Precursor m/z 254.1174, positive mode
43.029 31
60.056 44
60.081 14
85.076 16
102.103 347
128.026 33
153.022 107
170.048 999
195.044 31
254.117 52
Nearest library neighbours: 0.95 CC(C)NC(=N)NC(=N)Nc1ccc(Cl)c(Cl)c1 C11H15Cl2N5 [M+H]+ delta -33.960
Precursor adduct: [M+H]+
Deduce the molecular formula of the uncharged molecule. C11H16ClN5
Assign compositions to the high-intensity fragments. 170.048 C7H9ClN3+; 153.022 C7H6ClN2+; 60.056 CH6N3+
Degrees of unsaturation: 6
Name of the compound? chlorguanide
SMILES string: CC(C)N=C(N)N=C(N)Nc1ccc(Cl)cc1
Instrument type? Orbitrap ID-X
Which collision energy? 30% (normalized)
